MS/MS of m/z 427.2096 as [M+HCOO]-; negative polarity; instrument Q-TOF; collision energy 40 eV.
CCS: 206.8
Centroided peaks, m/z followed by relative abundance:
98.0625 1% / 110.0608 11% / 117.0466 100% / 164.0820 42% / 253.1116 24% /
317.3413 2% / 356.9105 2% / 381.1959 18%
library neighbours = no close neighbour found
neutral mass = 382.2117
formula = C20H26N6O2
smiles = CC(C)CNC(=O)N1CCCC(c2nc(Cn3cnc4ccccc43)no2)C1
name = 3-{3-[(1H-1,3-benzodiazol-1-yl)methyl]-1,2,4-oxadiazol-5-yl}-N-(2-methylpropyl)piperidine-1-carboxamide
